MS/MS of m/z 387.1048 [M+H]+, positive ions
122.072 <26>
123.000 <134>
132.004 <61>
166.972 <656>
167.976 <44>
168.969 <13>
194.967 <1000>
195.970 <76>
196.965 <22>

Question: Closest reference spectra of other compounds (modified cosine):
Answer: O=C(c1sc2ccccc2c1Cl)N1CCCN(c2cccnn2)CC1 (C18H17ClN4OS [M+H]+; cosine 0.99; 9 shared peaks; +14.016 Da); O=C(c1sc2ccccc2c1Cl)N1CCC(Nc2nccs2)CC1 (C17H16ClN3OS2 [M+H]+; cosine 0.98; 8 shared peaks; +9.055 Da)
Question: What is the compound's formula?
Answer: C19H19ClN4OS
Question: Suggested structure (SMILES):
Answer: C1CN(C(=O)c2sc3ccccc3c2Cl)CCN(c2ccc(C)nn2)C1
Question: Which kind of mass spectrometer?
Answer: Bruker timsTOF Pro 2
Question: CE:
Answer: 60 eV
Question: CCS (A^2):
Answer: 184.0
